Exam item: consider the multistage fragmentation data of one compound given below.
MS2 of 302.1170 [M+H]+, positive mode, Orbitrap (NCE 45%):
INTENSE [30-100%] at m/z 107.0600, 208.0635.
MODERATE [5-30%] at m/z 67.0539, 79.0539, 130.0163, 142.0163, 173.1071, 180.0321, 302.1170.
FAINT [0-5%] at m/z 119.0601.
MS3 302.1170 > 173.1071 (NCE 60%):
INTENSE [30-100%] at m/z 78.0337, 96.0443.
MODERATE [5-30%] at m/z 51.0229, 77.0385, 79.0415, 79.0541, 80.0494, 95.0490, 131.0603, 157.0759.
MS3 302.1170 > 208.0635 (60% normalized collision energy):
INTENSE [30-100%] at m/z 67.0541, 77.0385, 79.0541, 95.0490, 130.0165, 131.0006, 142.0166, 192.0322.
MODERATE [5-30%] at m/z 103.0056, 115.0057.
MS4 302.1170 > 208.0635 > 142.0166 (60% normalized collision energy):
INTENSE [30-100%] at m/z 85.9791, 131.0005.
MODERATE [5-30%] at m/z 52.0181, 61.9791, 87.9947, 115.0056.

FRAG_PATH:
C15H17ClN5+ -(C4H4ClN3)-> C11H13N2+
C15H17ClN5+ -(C5H6N2)-> C10H11ClN3+ -(C5H6)-> C5H5ClN3+
Question: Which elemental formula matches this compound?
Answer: C15H16ClN5
Question: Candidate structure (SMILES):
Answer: c1(Cl)cnc(N2CCC3CN(c4ccccn4)CC32)nc1
